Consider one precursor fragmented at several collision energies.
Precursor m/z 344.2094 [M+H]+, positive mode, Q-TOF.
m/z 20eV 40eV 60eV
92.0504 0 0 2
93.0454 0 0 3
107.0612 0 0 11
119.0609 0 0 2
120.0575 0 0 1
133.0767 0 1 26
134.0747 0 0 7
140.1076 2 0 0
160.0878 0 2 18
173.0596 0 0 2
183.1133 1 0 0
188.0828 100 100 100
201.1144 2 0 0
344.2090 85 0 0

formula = C18H25N5O2
name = N-[(4-cyclopropylmorpholin-2-yl)methyl]-2,5,7-trimethylpyrazolo[1,5-a]pyrimidine-3-carboxamide
smiles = Cc1cc(C)n2nc(C)c(C(=O)NCC3CN(C4CC4)CCO3)c2n1
